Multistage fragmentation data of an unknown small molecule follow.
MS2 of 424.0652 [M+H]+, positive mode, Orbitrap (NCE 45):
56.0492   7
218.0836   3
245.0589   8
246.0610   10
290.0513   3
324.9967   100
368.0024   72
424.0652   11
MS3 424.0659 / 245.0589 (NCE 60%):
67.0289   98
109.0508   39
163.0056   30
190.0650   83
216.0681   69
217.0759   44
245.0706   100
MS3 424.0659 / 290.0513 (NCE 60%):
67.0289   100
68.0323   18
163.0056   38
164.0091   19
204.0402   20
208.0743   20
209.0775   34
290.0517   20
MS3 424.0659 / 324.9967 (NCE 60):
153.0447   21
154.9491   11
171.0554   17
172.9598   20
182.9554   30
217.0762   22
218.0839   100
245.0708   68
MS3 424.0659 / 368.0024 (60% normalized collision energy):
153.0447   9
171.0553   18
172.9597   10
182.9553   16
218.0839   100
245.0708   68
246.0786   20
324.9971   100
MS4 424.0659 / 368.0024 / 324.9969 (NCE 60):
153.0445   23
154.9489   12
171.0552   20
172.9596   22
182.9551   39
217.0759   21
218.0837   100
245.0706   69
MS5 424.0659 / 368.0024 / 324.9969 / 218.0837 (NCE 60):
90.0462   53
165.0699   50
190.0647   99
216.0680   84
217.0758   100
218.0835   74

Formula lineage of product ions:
C21H19BrN3O2+, minus C4H8 gives C17H11BrN3O2+, minus CHNO gives C16H10BrN2O+
What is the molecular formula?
C21H18BrN3O2
Translate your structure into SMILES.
CCCCn1c(=O)nc2n(-c3cccc(Br)c3)c3ccccc3cc-2c1=O
